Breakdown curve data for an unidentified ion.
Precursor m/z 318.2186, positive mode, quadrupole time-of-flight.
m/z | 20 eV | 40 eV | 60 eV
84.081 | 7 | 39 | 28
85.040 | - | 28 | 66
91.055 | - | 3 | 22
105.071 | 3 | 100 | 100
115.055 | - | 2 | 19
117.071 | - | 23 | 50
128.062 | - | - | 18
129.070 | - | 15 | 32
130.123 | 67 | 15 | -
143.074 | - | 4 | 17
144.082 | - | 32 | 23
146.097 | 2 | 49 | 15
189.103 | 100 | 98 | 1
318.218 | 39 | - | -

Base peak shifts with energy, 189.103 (C11H13N2O+) first, then 105.071 (C8H9+) at the top of the ramp.
In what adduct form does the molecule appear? [M+H]+
Molecular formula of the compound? C18H27N3O2
Any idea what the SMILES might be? CCOC1CCN(C(=O)NCC2Cc3ccccc3CN2)CC1
